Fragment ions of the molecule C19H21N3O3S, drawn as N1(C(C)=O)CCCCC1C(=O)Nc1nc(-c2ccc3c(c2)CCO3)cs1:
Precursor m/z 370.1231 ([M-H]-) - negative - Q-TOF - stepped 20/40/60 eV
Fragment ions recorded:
# Large [> 30 %]
328.114 / 370.124
# Medium [5–30 %]
152.082 / 217.045 / 294.126
# Small [≤ 5 %]
183.060 / 202.033 / 216.037
CCS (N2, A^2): 199.9
